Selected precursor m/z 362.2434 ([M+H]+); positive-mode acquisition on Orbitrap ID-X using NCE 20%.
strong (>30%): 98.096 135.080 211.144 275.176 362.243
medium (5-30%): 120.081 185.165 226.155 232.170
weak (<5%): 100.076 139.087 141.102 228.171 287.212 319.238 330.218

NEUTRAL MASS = 361.2365
FORMULA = C20H31N3O3
PRECURSOR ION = C20H32N3O3+
NEUTRAL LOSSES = C4H9NO (morpholine) to 275.176
DIAGNOSTIC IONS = 100.076 = methylene-morpholinium
SMILES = COCc1ccc(CNC(=O)N2CCC(CN3CCOCC3)CC2)cc1
